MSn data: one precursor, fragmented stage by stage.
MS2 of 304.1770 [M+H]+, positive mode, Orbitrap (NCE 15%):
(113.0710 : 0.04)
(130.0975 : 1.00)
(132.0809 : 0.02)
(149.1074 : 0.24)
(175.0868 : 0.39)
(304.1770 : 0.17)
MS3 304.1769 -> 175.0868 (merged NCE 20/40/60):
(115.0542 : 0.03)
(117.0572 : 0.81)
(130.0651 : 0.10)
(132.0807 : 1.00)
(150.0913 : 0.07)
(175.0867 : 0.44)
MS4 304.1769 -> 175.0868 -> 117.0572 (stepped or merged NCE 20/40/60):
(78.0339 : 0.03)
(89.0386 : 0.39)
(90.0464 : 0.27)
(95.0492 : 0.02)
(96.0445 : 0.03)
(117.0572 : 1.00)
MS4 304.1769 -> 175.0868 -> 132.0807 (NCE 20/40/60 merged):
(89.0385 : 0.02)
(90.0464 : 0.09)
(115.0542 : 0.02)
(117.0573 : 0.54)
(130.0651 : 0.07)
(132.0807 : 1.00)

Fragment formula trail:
C15H22N5O2+ -(C5H11N3O)-> C10H11N2O+ -(C2H4NO)-> C8H7N+
C15H22N5O2+ -(C5H11N3O)-> C10H11N2O+ -(CHNO)-> C9H10N+
Question: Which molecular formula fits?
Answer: C15H21N5O2
Question: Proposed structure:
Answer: O=C(NCCN1CCNC1=O)NC1CCCc2cccnc21
